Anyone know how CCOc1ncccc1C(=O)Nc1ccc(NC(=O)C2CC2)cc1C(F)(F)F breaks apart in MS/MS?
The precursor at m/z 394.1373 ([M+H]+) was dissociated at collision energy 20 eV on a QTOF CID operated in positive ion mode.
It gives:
- 150.0553 100% C8H8NO2+
- 122.0241 86% C6H4NO2+
- 394.1376 84% C19H19F3N3O3+
- 348.0967 53% C17H13F3N3O2+
- 366.1065 45% C17H15F3N3O3+
- 374.1324 43% C19H18F2N3O3+
- 326.0939 40% C17H13FN3O3+
- 354.1266 15% C19H17FN3O3+
- 227.0804 14%
- 346.0997 5% C17H14F2N3O3+
- 245.0903 5% C11H12F3N2O+
- 280.0698 2% C13H9F3N3O+
